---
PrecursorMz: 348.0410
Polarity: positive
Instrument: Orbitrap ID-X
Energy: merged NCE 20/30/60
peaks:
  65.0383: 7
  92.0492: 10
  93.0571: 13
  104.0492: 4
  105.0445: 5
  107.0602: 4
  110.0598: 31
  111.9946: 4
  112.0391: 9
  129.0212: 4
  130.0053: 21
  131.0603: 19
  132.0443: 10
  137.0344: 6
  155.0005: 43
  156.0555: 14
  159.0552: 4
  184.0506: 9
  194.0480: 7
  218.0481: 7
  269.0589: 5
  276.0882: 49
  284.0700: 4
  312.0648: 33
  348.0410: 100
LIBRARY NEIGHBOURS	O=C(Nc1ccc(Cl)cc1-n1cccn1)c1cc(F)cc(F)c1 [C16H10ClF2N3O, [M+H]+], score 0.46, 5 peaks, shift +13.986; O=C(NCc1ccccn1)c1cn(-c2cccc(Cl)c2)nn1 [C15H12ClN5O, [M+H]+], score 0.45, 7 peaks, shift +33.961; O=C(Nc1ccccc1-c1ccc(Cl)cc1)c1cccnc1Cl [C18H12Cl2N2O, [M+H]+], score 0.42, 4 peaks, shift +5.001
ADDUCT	[M+H]+
CANDIDATE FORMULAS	C15H11Cl2N5O (-1.0 ppm), C11H11F5NO4P (-2.5 ppm), C17H9F3NO2P (+4.1 ppm); 59 CHNOPSFCl formulas within 5 ppm
FORMULA	C15H11Cl2N5O
FRAGMENTS	312.0648 C15H11ClN5O+, 284.0700 C14H11ClN5+, 276.0882 C15H10N5O+, 184.0506 C10H6N3O+, 107.0602 C6H7N2+, 105.0445 C6H5N2+, 93.0571 C6H7N+, 92.0492 C6H6N+
RDBE	12
GROUPS	pyridine, aryl chloride
SMILES	O=c1c(Cl)c(NCc2ccccn2)cnn1-c1cccc(Cl)n1
NAME	4-chloro-2-(6-chloro-2-pyridinyl)-5-[(2-pyridinylmethyl)amino]-3(2H)-pyridazinone
